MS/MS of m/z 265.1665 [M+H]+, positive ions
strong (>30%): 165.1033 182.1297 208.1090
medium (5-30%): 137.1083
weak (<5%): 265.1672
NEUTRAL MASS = 264.1586
FORMULA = C13H20N4O2
FRAGMENTS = 208.1090 C10H14N3O2+, 182.1297 C9H16N3O+, 165.1033 C9H13N2O+, 137.1083 C8H13N2+
SMILES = CCc1n[nH]c(=O)c(CNC(=O)NC2CC2)c1CC
INSTRUMENT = Bruker timsTOF Pro 2
COLLISION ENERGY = 20 eV
CCS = 161.7
